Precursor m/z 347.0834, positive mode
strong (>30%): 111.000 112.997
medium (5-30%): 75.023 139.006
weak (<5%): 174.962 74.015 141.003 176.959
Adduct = [M+H]+
Formula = C14H19ClN2O4S
Smiles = CN(CC(=O)NCC1CCOC1)S(=O)(=O)c1ccc(Cl)cc1
Instrument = Bruker timsTOF Pro 2
Collision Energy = 60 eV
Ccs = 180.0
